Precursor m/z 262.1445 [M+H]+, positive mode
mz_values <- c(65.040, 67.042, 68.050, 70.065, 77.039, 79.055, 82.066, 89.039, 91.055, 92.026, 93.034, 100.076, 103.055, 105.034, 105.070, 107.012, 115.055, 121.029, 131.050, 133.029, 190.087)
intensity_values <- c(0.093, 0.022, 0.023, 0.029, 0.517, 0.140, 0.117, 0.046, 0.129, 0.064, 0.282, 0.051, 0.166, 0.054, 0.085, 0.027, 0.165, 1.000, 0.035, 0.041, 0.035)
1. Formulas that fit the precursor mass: C15H19NO3 (+2.8 ppm), C13H21F2NS (+3.6 ppm), C10H20ClN5O (+6.1 ppm), C9H20N5O2P (+6.7 ppm); 9 CHNOPSFCl formulas within 10 ppm
2. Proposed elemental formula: C15H19NO3
3. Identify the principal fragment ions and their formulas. 121.029 C7H5O2+, 115.055 C9H7+, 103.055 C8H7+, 93.034 C6H5O+, 77.039 C6H5+
4. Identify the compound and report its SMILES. C=CCOc1ccccc1C(=O)N1CCC(CO)C1
5. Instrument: Bruker timsTOF Pro 2
6. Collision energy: 60 eV
